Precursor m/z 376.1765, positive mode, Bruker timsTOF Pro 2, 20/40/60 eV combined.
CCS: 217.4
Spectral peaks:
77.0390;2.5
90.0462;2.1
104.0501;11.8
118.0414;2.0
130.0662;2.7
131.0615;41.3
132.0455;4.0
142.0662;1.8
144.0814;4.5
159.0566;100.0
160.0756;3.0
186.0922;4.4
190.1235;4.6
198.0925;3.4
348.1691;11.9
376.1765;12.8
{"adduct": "[M+H]+", "formula": "C21H21N5O2", "fragments": "190.1235 C12H16NO+; 144.0814 C10H10N+; 104.0501 C7H6N+", "groups": "amide; benzene ring", "smiles": "Cc1cc(C(=O)N2CC3(CCOCC3)c3ccccc32)ccc1-n1cnnn1"}
